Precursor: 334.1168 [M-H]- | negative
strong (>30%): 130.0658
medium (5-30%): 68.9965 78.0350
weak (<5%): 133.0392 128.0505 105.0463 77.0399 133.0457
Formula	C17H16F3N3O
Smiles	O=C(NCc1cccnc1)NC1(C(F)(F)F)CCc2ccccc21
Instrument	Bruker timsTOF Pro 2
Collision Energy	40 eV
Ccs	172.5
